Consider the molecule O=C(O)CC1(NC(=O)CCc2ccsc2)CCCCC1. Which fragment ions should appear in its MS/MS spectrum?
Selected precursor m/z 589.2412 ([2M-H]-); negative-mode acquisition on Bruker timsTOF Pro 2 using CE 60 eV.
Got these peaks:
large (>30%) | 154.033 156.103 294.117
medium (5-30%) | 111.027
